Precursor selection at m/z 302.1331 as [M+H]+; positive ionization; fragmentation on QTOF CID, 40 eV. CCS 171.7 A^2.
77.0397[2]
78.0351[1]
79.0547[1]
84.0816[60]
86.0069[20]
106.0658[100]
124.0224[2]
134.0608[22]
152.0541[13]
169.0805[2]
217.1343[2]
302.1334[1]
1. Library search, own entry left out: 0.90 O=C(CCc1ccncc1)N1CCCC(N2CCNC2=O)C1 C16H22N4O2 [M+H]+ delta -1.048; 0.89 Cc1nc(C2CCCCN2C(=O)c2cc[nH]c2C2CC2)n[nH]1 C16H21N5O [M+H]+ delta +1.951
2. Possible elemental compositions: C11H14F3N7 (-1.5 ppm), C13H17F6N (-2.3 ppm), C16H19N3OS (+3.1 ppm), C18H20ClNO (+8.2 ppm); 31 CHNOPSFCl formulas within 10 ppm
3. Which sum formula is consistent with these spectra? C16H19N3OS
4. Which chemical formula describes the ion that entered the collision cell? C16H20N3OS+
5. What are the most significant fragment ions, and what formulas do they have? 134.0608 C8H8NO+, 106.0658 C7H8N+, 84.0816 C5H10N+
6. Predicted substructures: amide; pyridine; piperidine; thiazole
7. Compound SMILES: O=C(CCc1ccncc1)N1CCCCC1c1nccs1
